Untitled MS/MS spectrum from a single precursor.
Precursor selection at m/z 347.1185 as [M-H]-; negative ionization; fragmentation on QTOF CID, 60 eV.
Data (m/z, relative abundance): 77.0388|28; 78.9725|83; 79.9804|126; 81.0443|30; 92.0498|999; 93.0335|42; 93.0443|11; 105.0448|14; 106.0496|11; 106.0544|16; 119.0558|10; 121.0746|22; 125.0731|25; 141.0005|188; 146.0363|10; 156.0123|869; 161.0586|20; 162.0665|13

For [M-H]- the neutral molecule weighs 347.1185 + 1.0073 = 348.1258.
Formula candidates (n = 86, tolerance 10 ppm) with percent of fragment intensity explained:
C16H20N4O3S +0.5 ppm, 100%
C13H21FN4O4S -2.8 ppm, 100%
C10H21N8O2PS +3.4 ppm, 100%
C11H20F4N4O2S +4.2 ppm, 99%
C14H25N2O4PS -4.3 ppm, 100%
Tie-break: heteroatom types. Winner C16H20N4O3S (+0.5 ppm, RDBE 9); runner-up C13H21FN4O4S needs more element kinds.
Fragment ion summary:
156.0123 C6H6NO2S-, loss of C10H13N3O
141.0005 C6H5O2S-, loss of C10H14N4O
93.0335 C6H5O-, loss of C10H14N4O2S
92.0498 C6H6N-, loss of C10H13N3O3S
81.0443 C4H5N2-, loss of C12H14N2O3S
79.9804 H2NO2S-, loss of C16H17N3O
78.9725 HNO2S-, loss of C16H18N3O
Which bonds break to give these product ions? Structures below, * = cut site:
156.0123 *NS(=O)(=O)c1ccccc1
141.0005 *S(=O)(=O)c1ccccc1
81.0443 *c1nccn1C
79.9804 *NS(*)(=O)=O
Correct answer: CN1C(=O)CC(CNS(=O)(=O)c2ccccc2)C1c1nccn1C with formula C16H20N4O3S
